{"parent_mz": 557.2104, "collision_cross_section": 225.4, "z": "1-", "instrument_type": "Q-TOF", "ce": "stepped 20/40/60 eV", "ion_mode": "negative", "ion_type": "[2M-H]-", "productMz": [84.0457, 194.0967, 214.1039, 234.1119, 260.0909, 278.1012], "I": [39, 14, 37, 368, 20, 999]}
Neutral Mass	279.1082
Precursor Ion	C24H31F6N2O6-
Fragments	278.1012 C12H15F3NO3-, 84.0457 C4H6NO-
Formula	C12H16F3NO3
Rdbe	4
Groups	carboxylic acid; amide; trifluoromethyl
Name	2-{[3-(trifluoromethyl)cyclohexyl]carbamoyl}cyclopropane-1-carboxylic acid
Smiles	O=C(O)C1CC1C(=O)NC1CCCC(C(F)(F)F)C1
